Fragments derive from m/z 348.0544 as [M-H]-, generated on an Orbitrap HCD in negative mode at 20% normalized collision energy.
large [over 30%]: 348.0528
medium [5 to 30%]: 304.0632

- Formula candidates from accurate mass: C19H12ClN3O2 (-0.4 ppm), C13H17Cl2F4NO (-1.9 ppm), C17H16FNO2S2 (+2.9 ppm); 49 CHNOPSFCl formulas within 5 ppm
- State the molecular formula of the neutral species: C19H12ClN3O2
- What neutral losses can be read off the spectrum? CO2 (carbon dioxide) to 304.0632
- What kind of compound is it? Organoheterocyclic compounds > Diazanaphthalenes > Naphthyridines
- Which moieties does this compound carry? carboxylic acid, aniline nitrogen, benzene ring, pyridine, aryl chloride
- Best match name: Silmitasertib
- SMILES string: O=C(O)c1ccc2c(c1)nc(Nc1cccc(Cl)c1)c1ccncc12
